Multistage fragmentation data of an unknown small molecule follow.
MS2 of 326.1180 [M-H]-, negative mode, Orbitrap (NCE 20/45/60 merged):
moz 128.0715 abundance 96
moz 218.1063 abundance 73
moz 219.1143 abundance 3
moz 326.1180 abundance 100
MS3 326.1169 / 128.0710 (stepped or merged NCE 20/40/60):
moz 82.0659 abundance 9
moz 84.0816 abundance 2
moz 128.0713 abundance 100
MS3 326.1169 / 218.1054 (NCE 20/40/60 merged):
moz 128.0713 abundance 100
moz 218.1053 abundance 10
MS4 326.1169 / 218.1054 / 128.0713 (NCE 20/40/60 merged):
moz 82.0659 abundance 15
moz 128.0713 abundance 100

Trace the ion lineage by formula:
C14H20N3O4S-, minus C8H10N2O2S gives C6H10NO2-
C14H20N3O4S-, minus C2H6NO2S gives C12H14N2O2-, minus C6H4N gives C6H10NO2-
formula	C14H21N3O4S
smiles	CN(C)S(=O)(=O)Nc1cccc(OC(=O)N2CCCCC2)c1
name	3-((Dimethylsulfamoyl)amino)phenyl piperidine-1-carboxylate
